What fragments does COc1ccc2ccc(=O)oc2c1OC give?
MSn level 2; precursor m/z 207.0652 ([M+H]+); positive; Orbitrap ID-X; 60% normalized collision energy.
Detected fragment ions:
163.039 (100)
118.041 (93)
107.049 (72)
149.023 (69)
146.036 (59)
91.054 (46)
191.034 (43)
90.046 (32)
135.044 (27)
147.044 (21)
102.046 (20)
119.049 (19)
